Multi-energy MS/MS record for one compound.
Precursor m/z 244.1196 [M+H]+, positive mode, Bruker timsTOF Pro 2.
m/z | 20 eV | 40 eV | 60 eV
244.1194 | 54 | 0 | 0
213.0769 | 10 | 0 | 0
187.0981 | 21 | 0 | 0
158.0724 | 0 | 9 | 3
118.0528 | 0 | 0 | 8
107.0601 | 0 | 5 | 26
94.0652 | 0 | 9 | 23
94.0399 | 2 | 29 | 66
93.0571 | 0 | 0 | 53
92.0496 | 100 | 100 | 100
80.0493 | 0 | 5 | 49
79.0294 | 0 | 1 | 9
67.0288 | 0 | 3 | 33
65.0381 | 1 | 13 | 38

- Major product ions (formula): 213.0769 C11H9N4O+, 187.0981 C10H11N4+, 107.0601 C6H7N2+, 94.0652 C6H8N+, 94.0399 C4H4N3+, 93.0571 C6H7N+, 92.0496 C6H6N+, 80.0493 C5H6N+
- MolecularFormula: C12H13N5O
- What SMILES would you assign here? C(=O)(c1nccnc1N)N(C)Cc1cccnc1
